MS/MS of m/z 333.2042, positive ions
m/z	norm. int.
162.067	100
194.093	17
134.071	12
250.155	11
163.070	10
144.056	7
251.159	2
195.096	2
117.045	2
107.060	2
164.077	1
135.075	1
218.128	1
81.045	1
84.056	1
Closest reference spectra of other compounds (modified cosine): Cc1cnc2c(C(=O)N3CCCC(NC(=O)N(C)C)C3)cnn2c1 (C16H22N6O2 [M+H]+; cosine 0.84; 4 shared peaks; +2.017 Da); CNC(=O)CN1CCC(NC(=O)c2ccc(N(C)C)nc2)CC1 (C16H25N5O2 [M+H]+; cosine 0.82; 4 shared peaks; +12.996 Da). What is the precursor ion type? [M+H]+. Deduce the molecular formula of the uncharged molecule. C16H24N6O2. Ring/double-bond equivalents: 8. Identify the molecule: 2-[(2S,4R)-4-methoxy-2-(4-methyl-4H-1,2,4-triazol-3-yl)pyrrolidin-1-yl]-6-(2-methylpropoxy)pyrazine. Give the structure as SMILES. N1(c2cncc(OCC(C)C)n2)CC(OC)CC1c1nncn1C. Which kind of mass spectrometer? Bruker timsTOF Pro 2. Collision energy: 40 eV. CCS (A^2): 180.4.
